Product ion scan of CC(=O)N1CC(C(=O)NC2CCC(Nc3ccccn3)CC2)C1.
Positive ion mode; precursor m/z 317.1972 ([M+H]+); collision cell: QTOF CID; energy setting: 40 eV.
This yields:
72.045|6% 78.035|11% 79.056|8% 81.071|53% 84.045|6% 95.061|100% 98.098|32% 100.076|5% 102.056|26% 110.097|57% 114.055|9% 121.078|4% 125.071|3% 135.083|5% 143.082|4% 152.108|87% 173.107|3% 175.124|39% 182.119|14% 223.146|8%
CCS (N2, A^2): 147.3
